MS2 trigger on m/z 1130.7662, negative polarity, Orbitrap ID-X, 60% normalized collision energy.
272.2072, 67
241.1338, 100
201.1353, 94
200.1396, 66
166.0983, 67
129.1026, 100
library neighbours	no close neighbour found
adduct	[M+HCOO]-
neutral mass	1085.7689
formula	C55H99N13O9
fragments	241.1338 C15H17N2O-
class	Organic Polymers / Polypeptides
smiles	CCCCCCCCCCCCCCCC(=O)NC(CCCCN)C(=O)NC(CCCCN)C(=O)NC(CO)C(=O)NC(CCCN=C(N)N)C(=O)NC(C)C(=O)NC(CC(C)C)C(=O)NC(Cc1ccccc1)C(N)=O
